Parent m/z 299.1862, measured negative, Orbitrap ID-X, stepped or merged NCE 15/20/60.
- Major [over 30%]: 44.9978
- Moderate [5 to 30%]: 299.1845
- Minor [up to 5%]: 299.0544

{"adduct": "[M+HCOO]-", "neutral_mass": "254.1882", "candidate_formulas": "C15H26O3 (-0.8 ppm)", "formula": "C15H26O3"}
